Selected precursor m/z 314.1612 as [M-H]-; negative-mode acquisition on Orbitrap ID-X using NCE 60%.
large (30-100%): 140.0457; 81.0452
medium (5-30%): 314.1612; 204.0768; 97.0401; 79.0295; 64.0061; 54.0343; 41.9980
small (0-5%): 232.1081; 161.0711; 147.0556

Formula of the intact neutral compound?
C16H21N5O2
Structure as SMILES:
Cc1cnn(C2CC3CCC(C2)N3c2cc(=O)n(C)c(=O)[nH]2)c1
